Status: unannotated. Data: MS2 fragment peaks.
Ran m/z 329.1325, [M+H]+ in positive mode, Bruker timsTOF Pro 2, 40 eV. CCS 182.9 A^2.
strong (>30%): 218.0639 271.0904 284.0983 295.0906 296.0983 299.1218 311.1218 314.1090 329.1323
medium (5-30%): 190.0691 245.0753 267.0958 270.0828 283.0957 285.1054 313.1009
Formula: C18H20N2O2S
Groups: lactam; benzene ring; thiazole
Smiles: CC1(C)C(=O)Nc2ccc(-c3csc(C4CCOCC4)n3)cc21
